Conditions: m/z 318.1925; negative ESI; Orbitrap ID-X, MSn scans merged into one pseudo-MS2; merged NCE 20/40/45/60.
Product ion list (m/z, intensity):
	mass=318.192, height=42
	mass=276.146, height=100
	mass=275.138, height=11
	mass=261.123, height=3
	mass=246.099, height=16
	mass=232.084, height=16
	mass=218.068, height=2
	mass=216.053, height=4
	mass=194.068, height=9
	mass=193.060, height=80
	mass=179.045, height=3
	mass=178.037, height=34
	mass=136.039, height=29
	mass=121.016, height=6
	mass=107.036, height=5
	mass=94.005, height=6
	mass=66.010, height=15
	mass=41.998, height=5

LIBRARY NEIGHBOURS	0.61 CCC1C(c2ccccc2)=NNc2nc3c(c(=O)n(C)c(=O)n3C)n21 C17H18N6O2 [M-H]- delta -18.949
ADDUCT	[M-H]-
FORMULA	C16H25N5O2
FRAGMENTS	276.146 C13H18N5O2-, 275.138 C13H17N5O2-, 246.099 C11H12N5O2-, 232.084 C10H10N5O2-, 193.060 C7H7N5O2-
DIAGNOSTIC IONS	41.998 = cyanate
SMILES	CC(C)n1c(NC2CCCCC2)nc2c1c(=O)n(C)c(=O)n2C
